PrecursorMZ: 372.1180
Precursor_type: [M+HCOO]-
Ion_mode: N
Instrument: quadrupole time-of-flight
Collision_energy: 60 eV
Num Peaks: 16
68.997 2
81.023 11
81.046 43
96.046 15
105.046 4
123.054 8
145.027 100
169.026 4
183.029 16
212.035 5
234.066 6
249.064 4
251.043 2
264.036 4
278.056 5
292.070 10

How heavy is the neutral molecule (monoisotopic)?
327.1195
Which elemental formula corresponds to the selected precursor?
C16H17F3N3O4-
List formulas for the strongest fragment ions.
292.070 C14H9F3N3O-, 145.027 C7H4F3-, 81.046 C4H5N2-
What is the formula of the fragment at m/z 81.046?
C4H5N2-
If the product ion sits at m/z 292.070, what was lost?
C2H8O3
What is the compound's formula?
C15H16F3N3O2
Sum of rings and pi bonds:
8
Groups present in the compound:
amide; methoxy; benzene ring; pyrazole; trifluoromethyl
Candidate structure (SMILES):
COCC(NC(=O)c1cnn(C)c1)c1cccc(C(F)(F)F)c1
